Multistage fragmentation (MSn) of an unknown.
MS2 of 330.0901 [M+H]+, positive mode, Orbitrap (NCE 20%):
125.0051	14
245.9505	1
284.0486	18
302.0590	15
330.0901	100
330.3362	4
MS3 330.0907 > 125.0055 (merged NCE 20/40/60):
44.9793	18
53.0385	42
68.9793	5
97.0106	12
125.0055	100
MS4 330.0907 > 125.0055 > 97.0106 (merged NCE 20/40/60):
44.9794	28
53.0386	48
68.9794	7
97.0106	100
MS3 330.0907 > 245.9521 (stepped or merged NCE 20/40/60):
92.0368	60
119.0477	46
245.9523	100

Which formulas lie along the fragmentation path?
C16H16N3O3S+ -(C10H11N3O2)-> C6H5OS+ -(CO)-> C5H5S+
FORMULA: C16H15N3O3S
SMILES: O=C(OCC)c1cnn2ccc(NC(=O)c3cc(C)cs3)cc12
